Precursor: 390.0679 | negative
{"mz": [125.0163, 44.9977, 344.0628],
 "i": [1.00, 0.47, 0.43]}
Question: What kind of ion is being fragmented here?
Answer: [M+HCOO]-
Question: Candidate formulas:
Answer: C11H17F2NO7S (+0.9 ppm), C17H16ClN3OS (-1.6 ppm), C10H15F4N5S2 (-2.3 ppm), C12H13F2N5O3S (-3.0 ppm), C10H16FNO11 (-3.0 ppm); 47 CHNOPSFCl formulas within 5 ppm
Question: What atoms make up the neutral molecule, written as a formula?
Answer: C17H16ClN3OS
Question: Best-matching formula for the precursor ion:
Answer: C18H17ClN3O3S-
Question: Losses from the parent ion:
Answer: CH2O2 (formic acid from the adduct) to 344.0628
Question: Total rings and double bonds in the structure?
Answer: 11
Question: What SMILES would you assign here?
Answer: c1cccc(Cl)c1CC(=O)NCc1cc(-c2cccs2)nn1C
Question: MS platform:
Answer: Orbitrap ID-X, MSn scans merged into one pseudo-MS2
Question: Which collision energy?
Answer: NCE 15/20/40/60 merged
